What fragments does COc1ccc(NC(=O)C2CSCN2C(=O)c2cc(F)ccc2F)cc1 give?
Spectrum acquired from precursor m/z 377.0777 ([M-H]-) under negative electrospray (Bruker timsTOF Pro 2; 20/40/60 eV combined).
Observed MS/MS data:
84.976 23 C3HOS-
93.015 16
107.038 29
113.021 23 C6H3F2-
134.025 10 C7H4NO2-
162.036 11 C9H5FNO-
193.020 25
202.039 14 C10H6N2O3-
208.044 61 C10H10NO2S-
217.062 37 C11H9N2O3-
226.054 4
237.047 4
252.070 7
311.084 100 C17H12FN2O3-
331.090 18 C17H13F2N2O3-
377.078 12 C18H15F2N2O3S-
CCS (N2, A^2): 184.8
